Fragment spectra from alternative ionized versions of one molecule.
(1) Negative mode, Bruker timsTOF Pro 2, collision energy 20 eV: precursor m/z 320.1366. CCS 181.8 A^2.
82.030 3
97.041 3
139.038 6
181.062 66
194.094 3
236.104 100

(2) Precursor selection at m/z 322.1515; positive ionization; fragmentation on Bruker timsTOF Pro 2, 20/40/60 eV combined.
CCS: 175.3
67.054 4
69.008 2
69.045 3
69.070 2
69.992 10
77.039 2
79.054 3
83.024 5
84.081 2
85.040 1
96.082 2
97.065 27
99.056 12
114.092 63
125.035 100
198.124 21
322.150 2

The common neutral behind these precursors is 321.1439 from 320.1366 as [M-H]-, 321.1442 from 322.1515 as [M+H]+.
FORMULA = C14H19N5O4
FRAGMENTS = from the [M+H]+ precursor, 198.124 C9H16N3O2+; 125.035 C5H5N2O2+; 114.092 C6H12NO+; 99.056 C4H7N2O+; 97.065 C6H9O+
SMILES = C1CC(C(NC(=O)Nc2cc(C)on2)c2nc(C)no2)CCO1
